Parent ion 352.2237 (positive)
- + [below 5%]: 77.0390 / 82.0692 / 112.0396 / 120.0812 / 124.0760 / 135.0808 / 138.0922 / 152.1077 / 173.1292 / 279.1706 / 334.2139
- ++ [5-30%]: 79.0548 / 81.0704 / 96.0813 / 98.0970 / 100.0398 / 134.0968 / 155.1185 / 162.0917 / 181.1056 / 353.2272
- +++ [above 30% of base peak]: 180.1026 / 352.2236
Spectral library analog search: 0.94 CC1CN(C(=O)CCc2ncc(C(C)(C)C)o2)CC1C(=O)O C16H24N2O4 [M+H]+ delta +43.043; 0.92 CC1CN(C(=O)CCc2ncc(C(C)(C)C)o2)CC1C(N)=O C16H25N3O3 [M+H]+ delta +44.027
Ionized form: [M+H]+
Which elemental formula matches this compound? C18H29N3O4
Which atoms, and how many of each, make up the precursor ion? C18H30N3O4+
Structure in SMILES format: CNC(=O)CC1(O)CCCN(C(=O)CCc2ncc(C(C)(C)C)o2)C1
Which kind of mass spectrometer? Bruker timsTOF Pro 2
Energy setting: stepped 20/40/60 eV
CCS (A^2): 185.2
